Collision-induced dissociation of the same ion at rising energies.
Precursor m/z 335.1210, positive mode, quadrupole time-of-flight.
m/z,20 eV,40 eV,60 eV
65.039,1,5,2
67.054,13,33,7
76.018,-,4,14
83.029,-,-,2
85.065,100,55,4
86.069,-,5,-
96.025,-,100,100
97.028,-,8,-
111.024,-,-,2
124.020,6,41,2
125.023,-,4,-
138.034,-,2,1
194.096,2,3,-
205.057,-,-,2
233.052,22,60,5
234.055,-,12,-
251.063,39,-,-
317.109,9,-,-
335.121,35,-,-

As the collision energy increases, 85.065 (C5H9O+) gives way to 96.025 (C5H3FN+) as the dominant ion.
adduct: [M+H]+
fragments: 251.063 C12H9F2N2O2+; 233.052 C12H7F2N2O+; 124.020 C6H3FNO+; 96.025 C5H3FN+; 85.065 C5H9O+; 76.018 C5H2N+; 67.054 C5H7+
formula: C17H16F2N2O3
smiles: O=C(Nc1cc(F)ccc1OCC1CCCO1)c1ccc(F)cn1
